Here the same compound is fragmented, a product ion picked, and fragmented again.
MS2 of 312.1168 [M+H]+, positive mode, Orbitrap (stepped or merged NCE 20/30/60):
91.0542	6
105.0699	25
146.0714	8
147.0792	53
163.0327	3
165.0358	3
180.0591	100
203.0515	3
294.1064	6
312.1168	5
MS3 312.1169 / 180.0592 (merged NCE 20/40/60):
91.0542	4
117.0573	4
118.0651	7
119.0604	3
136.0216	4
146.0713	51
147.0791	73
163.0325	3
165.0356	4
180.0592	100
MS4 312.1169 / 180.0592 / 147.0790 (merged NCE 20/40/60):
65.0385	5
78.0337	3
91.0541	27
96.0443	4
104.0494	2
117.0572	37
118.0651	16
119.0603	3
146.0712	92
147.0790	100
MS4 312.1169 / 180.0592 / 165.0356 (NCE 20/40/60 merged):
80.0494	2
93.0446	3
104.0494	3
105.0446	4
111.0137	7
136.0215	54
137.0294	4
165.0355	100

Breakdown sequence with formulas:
C17H18N3OS+, minus C9H8O gives C8H10N3S+, minus HS gives C8H9N3+
C17H18N3OS+, minus C9H8O gives C8H10N3S+, minus CH3 gives C7H7N3S+
So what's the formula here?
C17H17N3OS
Molecular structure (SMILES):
Cc1sc(-c2ccn[nH]2)cc1NC(=O)CCc1ccccc1
Name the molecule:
N-[2-METHYL-5-(1H-PYRAZOL-5-YL)THIOPHEN-3-YL]-3-PHENYLPROPANAMIDE
